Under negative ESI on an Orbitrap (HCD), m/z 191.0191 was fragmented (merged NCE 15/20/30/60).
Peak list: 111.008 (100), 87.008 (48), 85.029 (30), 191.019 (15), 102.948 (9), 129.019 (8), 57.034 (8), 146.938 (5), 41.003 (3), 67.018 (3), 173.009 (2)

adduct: [M-H]-
formula: C6H8O7
precursor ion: C6H7O7-
rdbe: 3
smiles: O=C(O)CC(O)(CC(=O)O)C(=O)O
name: citric acid
reported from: Caenorhabditis elegans, Aronia melanocarpa, Vaccinium macrocarpon, Punica granatum and 16 more
